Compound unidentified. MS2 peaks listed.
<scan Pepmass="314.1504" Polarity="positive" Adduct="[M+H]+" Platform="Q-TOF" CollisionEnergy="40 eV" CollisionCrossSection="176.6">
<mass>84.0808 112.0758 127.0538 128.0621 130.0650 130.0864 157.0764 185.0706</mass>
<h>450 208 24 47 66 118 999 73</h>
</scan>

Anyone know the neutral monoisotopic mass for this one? 313.1426. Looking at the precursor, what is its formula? C17H20N3O3+. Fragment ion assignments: 157.0764 C10H9N2+; 112.0758 C6H10NO+; 84.0808 C5H10N+. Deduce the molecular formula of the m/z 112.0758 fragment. C6H10NO+. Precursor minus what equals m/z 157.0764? C7H11NO3. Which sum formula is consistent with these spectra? C17H19N3O3. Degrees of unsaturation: 10. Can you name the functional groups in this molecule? carboxylic acid; amide; benzene ring; pyrrolidine; pyrazole. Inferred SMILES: c1ccnn1-c1ccc(CC(=O)N2CCC(C)(C(=O)O)C2)cc1.
